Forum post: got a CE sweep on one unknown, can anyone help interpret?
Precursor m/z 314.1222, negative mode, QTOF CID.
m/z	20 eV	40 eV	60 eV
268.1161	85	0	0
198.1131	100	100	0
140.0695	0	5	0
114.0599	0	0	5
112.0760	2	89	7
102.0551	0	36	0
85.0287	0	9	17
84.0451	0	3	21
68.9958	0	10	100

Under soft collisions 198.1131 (C10H16NO3-) leads; under hard collisions 68.9958 (CF3-) leads.
ADDUCT: [M+HCOO]-
FRAGMENTS: 268.1161 C11H17F3NO3-, 198.1131 C10H16NO3-, 112.0760 C6H10NO-, 102.0551 C4H8NO2-, 85.0287 C4H5O2-, 84.0451 C4H6NO-, 68.9958 CF3-
FORMULA: C11H18F3NO3
SMILES: CC(C)(O)C(=O)N1CCCC(O)(C(F)(F)F)CC1
